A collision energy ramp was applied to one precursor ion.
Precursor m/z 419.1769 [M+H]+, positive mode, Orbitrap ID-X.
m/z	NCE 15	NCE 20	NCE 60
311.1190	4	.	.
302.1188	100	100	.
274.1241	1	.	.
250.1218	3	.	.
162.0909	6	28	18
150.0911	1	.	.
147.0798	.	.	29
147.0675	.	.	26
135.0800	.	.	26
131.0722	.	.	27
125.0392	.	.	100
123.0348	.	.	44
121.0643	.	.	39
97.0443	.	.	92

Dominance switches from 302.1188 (C17H17FNO3+) to 125.0392 (C7H6FO+) across the collision energy range.
FRAGMENTS: 302.1188 C17H17FNO3+; 162.0909 C10H12NO+; 147.0675 C9H9NO+; 135.0800 C9H11O+; 131.0722 C9H9N+; 125.0392 C7H6FO+; 121.0643 C8H9O+; 97.0443 C6H6F+
FORMULA: C25H23FN2O3
SMILES: COc1ccc(C(CNC(=O)COc2ccc(F)cc2)c2c[nH]c3ccccc23)cc1
NAME: 2-(4-fluorophenoxy)-N-[2-(1H-indol-3-yl)-2-(4-methoxyphenyl)ethyl]acetamide
